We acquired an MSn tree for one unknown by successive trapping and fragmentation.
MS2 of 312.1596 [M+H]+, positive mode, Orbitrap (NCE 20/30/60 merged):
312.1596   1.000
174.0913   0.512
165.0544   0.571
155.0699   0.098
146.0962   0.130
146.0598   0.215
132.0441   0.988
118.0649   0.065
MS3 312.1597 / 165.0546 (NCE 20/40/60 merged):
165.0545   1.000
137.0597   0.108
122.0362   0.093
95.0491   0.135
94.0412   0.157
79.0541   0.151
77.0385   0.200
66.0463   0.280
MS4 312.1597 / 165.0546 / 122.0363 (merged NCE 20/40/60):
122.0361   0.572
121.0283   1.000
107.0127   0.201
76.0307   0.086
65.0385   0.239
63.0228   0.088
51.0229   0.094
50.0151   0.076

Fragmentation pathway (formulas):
C19H22NO3+, minus C10H13N gives C9H9O3+, minus C2H3O gives C7H6O2+
- Chemical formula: C19H21NO3
- Any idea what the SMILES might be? COc1ccc(C(=O)N2CCCCc3ccccc32)cc1OC
